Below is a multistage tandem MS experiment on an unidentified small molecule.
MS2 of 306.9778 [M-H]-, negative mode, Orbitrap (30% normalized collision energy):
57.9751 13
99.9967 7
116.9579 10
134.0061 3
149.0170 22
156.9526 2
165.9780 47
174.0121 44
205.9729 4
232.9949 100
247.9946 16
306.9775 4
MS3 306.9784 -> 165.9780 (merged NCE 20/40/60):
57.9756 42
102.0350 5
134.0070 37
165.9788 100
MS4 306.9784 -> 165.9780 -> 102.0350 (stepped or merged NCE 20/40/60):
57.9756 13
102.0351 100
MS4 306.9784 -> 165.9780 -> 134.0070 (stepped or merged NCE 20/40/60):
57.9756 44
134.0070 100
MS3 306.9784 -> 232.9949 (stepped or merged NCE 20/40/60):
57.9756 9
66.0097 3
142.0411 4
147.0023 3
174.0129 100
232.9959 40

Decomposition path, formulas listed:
C11H7N4OS3- -(C4H3N3OS)-> C7H4NS2- -(S)-> C7H4NS-
formula	C11H8N4OS3
smiles	O=C(CSc1nc2ccccc2s1)Nc1nncs1
